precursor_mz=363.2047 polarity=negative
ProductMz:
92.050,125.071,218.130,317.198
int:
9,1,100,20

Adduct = [M+HCOO]-
Formula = C17H26N4O2
Fragments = 317.198 C17H25N4O2-; 218.130 C12H16N3O-; 92.050 C6H6N-
Neutral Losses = CH2O2 (formic acid from the adduct) to 317.198
Smiles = Cc1cncc(C(=O)NC2CCN(C(=O)NC(C)(C)C)CC2)c1
Instrument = Bruker timsTOF Pro 2
Collision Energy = 20/40/60 eV combined
Ccs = 191.2
